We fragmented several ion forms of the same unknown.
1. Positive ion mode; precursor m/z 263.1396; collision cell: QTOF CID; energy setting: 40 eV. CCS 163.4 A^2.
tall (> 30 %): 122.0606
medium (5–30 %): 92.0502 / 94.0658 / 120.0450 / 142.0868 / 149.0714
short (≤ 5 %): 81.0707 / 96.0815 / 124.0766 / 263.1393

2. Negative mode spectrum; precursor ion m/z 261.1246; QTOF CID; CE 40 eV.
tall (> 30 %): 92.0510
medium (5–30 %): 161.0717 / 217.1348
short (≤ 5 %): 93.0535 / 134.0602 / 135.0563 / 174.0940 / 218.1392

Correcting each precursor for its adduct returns 262.1323 from 263.1396 as [M+H]+; 262.1319 from 261.1246 as [M-H]-.
{"formula": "C14H18N2O3", "fragments": "from the [M+H]+ precursor, 149.0714 C8H9N2O+; 122.0606 C7H8NO+; 120.0450 C7H6NO+; 94.0658 C6H8N+; 92.0502 C6H6N+", "smiles": "c1ncc(C(=O)N2CC(C(=O)O)CCC2C)cc1C"}
